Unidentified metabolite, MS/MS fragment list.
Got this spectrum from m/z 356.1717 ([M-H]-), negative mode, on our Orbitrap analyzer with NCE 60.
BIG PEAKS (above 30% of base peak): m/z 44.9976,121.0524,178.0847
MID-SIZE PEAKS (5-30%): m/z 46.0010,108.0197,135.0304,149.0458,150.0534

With [M-H]- as the ion type, we get M = 356.1717 + 1.0073 = 357.1790.
23 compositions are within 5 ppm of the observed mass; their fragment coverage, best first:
C12H24N9O2P -0.2 ppm, 97%
C18H23N5O3 -3.1 ppm, 97%
C18H31NO2S2 -1.8 ppm, 96%
C11H28N5O6P +3.5 ppm, 89%
C10H24FN7O6 +4.9 ppm, 89%
Tie-break: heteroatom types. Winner C18H23N5O3 (-3.1 ppm, RDBE 10); runner-up C12H24N9O2P needs more element kinds.
Here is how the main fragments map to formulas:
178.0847 C8H10N4O-, loss of C10H12NO2
150.0534 C6H6N4O-, loss of C12H16NO2
149.0458 C6H5N4O-, loss of C12H17NO2
135.0304 C5H3N4O-, loss of C13H19NO2
Interpreted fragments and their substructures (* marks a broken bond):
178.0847 *Nc1cnc(O*)nc1N1CCCC1
The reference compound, C1CCN(c2nc(OC)ncc2NC(=O)Nc2ccc(OC)cc2C)C1, has the formula C18H23N5O3.
